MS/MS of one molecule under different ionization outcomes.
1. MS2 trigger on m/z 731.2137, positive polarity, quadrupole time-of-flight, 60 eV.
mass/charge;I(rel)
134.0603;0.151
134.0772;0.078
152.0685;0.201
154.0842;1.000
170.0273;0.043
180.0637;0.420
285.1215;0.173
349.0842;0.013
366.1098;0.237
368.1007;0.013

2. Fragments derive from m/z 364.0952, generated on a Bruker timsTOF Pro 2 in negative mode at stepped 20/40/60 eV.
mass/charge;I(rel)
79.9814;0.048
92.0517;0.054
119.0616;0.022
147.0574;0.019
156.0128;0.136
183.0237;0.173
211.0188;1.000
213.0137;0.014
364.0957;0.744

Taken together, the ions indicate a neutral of 365.1032 from 731.2137 as [2M+H]+; 365.1025 from 364.0952 as [M-H]-.
Question: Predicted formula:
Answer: C14H18F3N3O3S
Question: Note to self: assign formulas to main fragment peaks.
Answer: from the [M-H]- precursor, 211.0188 C8H7N2O3S-, 183.0237 C7H7N2O2S-, 156.0128 C6H6NO2S-, 79.9814 H2NO2S-
Question: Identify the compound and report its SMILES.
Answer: NS(=O)(=O)c1cccc(CNC(=O)N2CCC(C(F)(F)F)CC2)c1
